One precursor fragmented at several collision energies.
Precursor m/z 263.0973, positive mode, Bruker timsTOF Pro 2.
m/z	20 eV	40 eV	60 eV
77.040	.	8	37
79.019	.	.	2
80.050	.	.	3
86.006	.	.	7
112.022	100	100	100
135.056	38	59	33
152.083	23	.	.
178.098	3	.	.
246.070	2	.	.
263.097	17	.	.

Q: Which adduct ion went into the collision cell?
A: [M+H]+
Q: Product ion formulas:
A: 152.083 C7H10N3O+; 135.056 C7H7N2O+; 112.022 C5H6NS+
Q: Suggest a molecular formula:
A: C12H14N4OS
Q: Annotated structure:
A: CC(NC(=O)c1cc(C2CC2)[nH]n1)c1nccs1
